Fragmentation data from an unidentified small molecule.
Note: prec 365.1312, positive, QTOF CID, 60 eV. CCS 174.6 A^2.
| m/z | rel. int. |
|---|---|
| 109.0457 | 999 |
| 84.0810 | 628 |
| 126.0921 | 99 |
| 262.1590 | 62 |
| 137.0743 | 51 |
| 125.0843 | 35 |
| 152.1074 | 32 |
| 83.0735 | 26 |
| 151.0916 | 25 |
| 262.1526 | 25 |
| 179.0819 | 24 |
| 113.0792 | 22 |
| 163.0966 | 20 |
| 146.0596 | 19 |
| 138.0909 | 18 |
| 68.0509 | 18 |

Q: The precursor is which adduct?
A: [M+Na]+
Q: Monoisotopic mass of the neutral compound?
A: 342.1413
Q: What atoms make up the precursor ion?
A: C16H23FN2NaO3S+
Q: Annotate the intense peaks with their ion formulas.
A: 262.1590 C16H21FNO+; 137.0743 C4H13N2OS+; 126.0921 C7H12NO+; 109.0457 C7H6F+; 84.0810 C5H10N+
Q: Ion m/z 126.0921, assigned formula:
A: C7H12NO+
Q: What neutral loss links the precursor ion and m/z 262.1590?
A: H2NNaO2S
Q: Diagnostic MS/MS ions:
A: 109.0457 = fluorobenzyl
Q: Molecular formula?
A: C16H23FN2O3S
Q: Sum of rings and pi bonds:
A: 6
Q: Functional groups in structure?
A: amide; sulfonamide; benzene ring; pyrrolidine; aryl fluoride
Q: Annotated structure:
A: CC(CC(=O)N1CCCC1CS(N)(=O)=O)Cc1cccc(F)c1
Q: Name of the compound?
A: {1-[4-(3-fluorophenyl)-3-methylbutanoyl]pyrrolidin-2-yl}methanesulfonamide
